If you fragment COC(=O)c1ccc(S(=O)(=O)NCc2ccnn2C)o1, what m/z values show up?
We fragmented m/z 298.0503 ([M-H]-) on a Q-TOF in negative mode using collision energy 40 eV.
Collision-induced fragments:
63.963 (10), 64.970 (47), 65.003 (14), 80.014 (25), 81.046 (10), 82.006 (14), 83.014 (13), 92.998 (12), 95.014 (7), 110.001 (57), 124.003 (100), 125.024 (96), 139.027 (17)
Ion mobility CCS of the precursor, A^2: 165.8
